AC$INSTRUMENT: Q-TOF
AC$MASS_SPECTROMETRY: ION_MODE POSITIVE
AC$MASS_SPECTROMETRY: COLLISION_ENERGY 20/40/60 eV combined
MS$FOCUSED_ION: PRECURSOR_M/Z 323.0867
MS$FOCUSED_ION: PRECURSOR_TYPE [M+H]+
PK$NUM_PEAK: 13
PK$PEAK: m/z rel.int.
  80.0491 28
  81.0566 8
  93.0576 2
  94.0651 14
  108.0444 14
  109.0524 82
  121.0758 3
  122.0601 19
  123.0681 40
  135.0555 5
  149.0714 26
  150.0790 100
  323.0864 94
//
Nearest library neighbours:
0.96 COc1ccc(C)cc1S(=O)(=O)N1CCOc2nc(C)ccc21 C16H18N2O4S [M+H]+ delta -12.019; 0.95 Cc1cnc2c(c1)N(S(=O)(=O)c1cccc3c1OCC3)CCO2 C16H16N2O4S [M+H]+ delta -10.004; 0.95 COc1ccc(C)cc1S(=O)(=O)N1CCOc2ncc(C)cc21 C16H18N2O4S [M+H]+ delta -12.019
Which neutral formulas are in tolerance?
C15H15FN2O3S (+2.1 ppm), C13H17F3N2S2 (+2.8 ppm), C12H19ClF4OS (+4.0 ppm), C10H22Cl2FN2O2P (+4.4 ppm); 86 CHNOPSFCl formulas within 10 ppm
Molecular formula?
C15H15FN2O3S
Give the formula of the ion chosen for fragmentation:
C15H16FN2O3S+
Key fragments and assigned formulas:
150.0790 C8H10N2O+; 149.0714 C8H9N2O+; 123.0681 C7H9NO+; 109.0524 C6H7NO+; 80.0491 C5H6N+
Translate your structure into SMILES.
Cc1ccc(F)c(S(=O)(=O)N2CCOc3nc(C)ccc32)c1
